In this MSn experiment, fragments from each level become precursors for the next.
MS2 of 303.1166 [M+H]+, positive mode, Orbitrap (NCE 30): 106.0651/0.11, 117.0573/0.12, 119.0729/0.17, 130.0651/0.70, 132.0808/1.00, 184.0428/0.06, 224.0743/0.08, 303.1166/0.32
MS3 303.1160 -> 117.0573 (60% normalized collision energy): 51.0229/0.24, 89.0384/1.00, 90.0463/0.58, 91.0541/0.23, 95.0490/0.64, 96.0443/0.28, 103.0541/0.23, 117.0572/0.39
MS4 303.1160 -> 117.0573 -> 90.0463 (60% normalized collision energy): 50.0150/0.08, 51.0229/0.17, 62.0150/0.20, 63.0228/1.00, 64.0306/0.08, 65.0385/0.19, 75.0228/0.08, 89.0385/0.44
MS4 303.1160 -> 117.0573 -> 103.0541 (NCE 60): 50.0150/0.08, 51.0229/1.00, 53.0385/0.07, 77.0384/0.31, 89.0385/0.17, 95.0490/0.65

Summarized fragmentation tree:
C16H19N2O2S+ -(C8H12NO2S)-> C8H7N+ -(CHN)-> C7H6+
C16H19N2O2S+ -(C8H12NO2S)-> C8H7N+ -(N)-> C8H7+
- Which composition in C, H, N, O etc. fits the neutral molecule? C16H18N2O2S
- Structure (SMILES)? CS(=O)(=O)c1ccccc1N1CCCC1c1cccnc1
